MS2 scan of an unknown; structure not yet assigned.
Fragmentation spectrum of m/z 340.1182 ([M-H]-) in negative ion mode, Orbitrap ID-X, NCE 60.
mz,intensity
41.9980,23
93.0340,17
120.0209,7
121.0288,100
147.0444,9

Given [M-H]-, one obtains M = 340.1182 + 1.0073 = 341.1255 Da.
At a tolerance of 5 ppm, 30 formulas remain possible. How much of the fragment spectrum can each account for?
C14H20ClN5O3 0.0 ppm, 100%
C13H20N5O4P +0.5 ppm, 100%
C12H16FN7O4 +2.0 ppm, 100%
C19H19NO5 -2.5 ppm, 100%
C9H21Cl2N9O +2.5 ppm, 100%
Parsimony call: C19H19NO5 (-2.5 ppm, RDBE 11) beats C14H20ClN5O3, which covers the fragments equally but needs more heteroatom kinds.
Interpreting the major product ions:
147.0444 C9H7O2-, loss of C10H11NO3
121.0288 C7H5O2-, loss of C12H13NO3
120.0209 C7H4O2-, loss of C12H14NO3
93.0340 C6H5O-, loss of C13H13NO4
41.9980 CNO-, loss of C18H18O4; cyanate
Formula C19H19NO5 - structure C1(O)(CNC(=O)c2ccc(C(=O)OC)cc2)CCOc2ccccc21.
